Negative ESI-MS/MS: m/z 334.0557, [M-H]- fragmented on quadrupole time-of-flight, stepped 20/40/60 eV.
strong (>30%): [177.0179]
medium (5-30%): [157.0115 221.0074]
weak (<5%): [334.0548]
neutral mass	335.0628
precursor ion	C16H13FNO4S-
fragments	177.0179 C10H6FS-; 157.0115 C10H5S-
formula	C16H14FNO4S
rdbe	10
groups	carboxylic acid, amide, benzene ring, morpholine, thiophene, aryl fluoride
smiles	O=C(O)C1COCCN1C(=O)c1ccc(-c2ccccc2F)s1
